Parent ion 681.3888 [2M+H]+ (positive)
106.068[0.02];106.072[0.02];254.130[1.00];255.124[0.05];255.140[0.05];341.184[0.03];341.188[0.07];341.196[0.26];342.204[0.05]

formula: C19H24N4O2
fragments: 341.196 C19H25N4O2+, 255.124 C14H15N4O+, 254.130 C15H16N3O+
rdbe: 10
groups: amide; tertiary amine; benzene ring; morpholine; pyrazole
smiles: O=C(Nc1ccc(CN2CCOCC2)cc1)c1[nH]nc2c1CCCC2
instrument: Bruker timsTOF Pro 2
collision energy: stepped 20/40/60 eV
ccs: 269.9
